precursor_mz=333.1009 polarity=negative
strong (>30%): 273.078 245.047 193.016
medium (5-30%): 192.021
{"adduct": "[M-H]-", "neutral_mass": "334.1084", "formula": "C17H19ClN2O3", "rdbe": "9", "groups": "ester; methoxy; benzene ring; pyridine; aryl chloride", "name": "METHYL 8-CHLORO-4-(CYCLOHEXYLAMINO)-2-OXO-1,2-DIHYDROQUINOLINE-3-CARBOXYLATE", "smiles": "COC(=O)c1c(NC2CCCCC2)c2cccc(Cl)c2[nH]c1=O", "instrument": "Orbitrap ID-X", "collision_energy": "NCE 60%"}
